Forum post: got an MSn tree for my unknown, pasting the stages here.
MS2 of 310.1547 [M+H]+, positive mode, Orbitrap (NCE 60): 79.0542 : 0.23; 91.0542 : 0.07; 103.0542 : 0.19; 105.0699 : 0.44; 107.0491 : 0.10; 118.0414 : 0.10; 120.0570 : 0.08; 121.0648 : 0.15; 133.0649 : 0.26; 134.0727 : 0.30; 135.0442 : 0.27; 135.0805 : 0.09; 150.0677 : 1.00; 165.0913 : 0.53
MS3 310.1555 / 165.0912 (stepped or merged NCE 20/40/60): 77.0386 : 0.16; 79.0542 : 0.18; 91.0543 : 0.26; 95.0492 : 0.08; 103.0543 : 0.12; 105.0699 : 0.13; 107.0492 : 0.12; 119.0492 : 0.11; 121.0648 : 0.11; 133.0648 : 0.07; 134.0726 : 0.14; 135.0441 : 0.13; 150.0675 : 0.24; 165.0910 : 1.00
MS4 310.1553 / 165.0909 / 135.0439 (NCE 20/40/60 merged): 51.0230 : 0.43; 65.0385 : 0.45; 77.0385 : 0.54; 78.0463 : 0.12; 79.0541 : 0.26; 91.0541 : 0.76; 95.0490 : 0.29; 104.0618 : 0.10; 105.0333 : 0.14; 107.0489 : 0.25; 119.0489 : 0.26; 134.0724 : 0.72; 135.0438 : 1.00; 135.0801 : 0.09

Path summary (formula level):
C18H20N3O2+, minus C8H7N3 gives C10H13O2+, minus C2H6 gives C8H7O2+
Which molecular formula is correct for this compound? C18H19N3O2
In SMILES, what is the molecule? COc1ccc(CCNc2cnc3ccccc3n2)cc1OC
Name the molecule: N-[2-(3,4-dimethoxyphenyl)ethyl]quinoxalin-2-amine
